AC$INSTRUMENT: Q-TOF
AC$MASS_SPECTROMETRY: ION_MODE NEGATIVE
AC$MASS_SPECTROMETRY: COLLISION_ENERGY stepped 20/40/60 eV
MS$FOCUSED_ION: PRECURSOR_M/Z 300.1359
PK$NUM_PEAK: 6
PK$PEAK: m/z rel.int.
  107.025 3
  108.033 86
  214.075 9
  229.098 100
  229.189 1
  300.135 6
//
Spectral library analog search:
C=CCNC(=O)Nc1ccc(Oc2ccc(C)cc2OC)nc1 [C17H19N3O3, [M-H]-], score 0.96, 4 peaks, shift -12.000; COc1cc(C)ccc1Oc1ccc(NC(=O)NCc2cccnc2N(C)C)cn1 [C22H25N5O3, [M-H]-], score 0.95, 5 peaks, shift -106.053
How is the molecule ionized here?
[M-H]-
Formula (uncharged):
C16H19N3O3
Structure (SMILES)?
CCNC(=O)Nc1ccc(Oc2ccc(C)cc2OC)nc1
